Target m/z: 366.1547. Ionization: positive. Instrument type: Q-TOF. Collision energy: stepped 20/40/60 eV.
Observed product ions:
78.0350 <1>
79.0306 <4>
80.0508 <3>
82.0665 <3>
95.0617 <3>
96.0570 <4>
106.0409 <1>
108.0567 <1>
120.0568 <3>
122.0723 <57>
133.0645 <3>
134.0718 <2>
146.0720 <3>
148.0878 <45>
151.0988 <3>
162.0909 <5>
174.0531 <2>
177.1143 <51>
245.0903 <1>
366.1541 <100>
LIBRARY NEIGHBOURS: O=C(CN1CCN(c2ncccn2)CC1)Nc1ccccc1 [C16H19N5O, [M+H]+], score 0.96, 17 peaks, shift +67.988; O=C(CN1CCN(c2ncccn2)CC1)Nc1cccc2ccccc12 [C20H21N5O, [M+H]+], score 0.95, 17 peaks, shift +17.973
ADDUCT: [M+H]+
FORMULA: C17H18F3N5O
SMILES: c1cnc(N2CCN(CC(=O)Nc3cccc(C(F)(F)F)c3)CC2)nc1
